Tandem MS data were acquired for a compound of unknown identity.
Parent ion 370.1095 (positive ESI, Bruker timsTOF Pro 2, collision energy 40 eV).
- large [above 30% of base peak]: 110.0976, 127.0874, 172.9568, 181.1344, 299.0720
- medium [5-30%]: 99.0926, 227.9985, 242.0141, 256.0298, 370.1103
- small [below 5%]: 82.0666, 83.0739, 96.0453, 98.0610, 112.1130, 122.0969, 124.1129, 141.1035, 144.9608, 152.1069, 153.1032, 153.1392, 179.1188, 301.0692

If [M+H]+ is correct, the neutral compound is 370.1095 - 1.0073 = 369.1022 Da.
10 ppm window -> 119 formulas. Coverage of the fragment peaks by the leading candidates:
C11H19N3O11 +0.7 ppm, 99%
C9H20F4N5O2PS +2.9 ppm, 91%
C17H21Cl2N3O2 +3.1 ppm, 99%
Tied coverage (C17H21Cl2N3O2 / C11H19N3O11). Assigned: C17H21Cl2N3O2 | +3.1 ppm | RDBE 8
Explaining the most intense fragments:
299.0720 C14H17Cl2N2O+, loss of C3H5NO
256.0298 C12H12Cl2NO+, loss of C5H10N2O
242.0141 C11H10Cl2NO+, loss of C6H12N2O
227.9985 C10H8Cl2NO+, loss of C7H14N2O
181.1344 C10H17N2O+, loss of C7H5Cl2NO
172.9568 C7H3Cl2O+, loss of C10H19N3O
127.0874 C6H11N2O+, loss of C11H11Cl2NO
110.0976 C7H12N+, loss of C10H10Cl2N2O2
99.0926 C5H11N2+, loss of C12H11Cl2NO2
Bond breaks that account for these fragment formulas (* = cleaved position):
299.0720 *CC(*)N1CCC(NC(=O)c2cc(Cl)cc(Cl)c2)CC1
256.0298 *CCC(CC*)NC(=O)c1cc(Cl)cc(Cl)c1
181.1344 *C1CCN(C2CCN(C)C2=O)CC1
172.9568 *C(=O)c1cc(Cl)cc(Cl)c1
With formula C17H21Cl2N3O2, the structure that explains the spectrum is CN1CCC(N2CCC(NC(=O)c3cc(Cl)cc(Cl)c3)CC2)C1=O.
